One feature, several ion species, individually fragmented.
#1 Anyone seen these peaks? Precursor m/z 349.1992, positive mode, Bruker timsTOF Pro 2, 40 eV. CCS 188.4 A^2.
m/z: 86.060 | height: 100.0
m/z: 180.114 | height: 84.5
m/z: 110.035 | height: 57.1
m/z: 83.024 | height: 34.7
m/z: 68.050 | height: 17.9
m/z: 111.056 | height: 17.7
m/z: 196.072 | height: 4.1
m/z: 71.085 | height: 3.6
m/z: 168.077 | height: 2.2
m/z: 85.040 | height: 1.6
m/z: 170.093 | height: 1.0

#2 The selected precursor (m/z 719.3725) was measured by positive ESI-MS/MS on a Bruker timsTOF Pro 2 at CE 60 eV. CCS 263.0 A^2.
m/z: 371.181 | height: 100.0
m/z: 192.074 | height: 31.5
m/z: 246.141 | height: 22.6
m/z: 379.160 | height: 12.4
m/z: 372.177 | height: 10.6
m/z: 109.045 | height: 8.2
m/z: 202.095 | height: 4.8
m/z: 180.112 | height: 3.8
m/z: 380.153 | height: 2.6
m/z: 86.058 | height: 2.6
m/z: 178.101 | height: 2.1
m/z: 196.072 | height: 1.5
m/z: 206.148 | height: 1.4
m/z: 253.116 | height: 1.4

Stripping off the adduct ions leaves 348.1919 from 349.1992 as [M+H]+; 348.1916 from 719.3725 as [2M+Na]+.
Formula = C16H24N6O3
Fragments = from the [2M+Na]+ precursor, 371.181 C16H24N6NaO3+, 202.095 C9H13N3NaO+, 192.074 C7H11N3NaO2+, 180.112 C9H14N3O+
Smiles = Cc1noc(C2CC(O)CN2C(=O)Nc2ccn(CCC(C)C)n2)n1
